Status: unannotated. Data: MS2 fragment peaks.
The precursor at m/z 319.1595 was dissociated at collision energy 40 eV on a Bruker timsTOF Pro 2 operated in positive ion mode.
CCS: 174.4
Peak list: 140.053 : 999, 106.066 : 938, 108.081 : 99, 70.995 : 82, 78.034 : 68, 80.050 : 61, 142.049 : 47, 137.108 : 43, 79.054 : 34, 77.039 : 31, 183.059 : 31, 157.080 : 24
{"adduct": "[M+H]+", "formula": "C16H22N4OS", "groups": "urea, pyridine, thiazole", "smiles": "CC(C)c1nc(CNC(=O)N(C)C(C)c2cccnc2)cs1"}
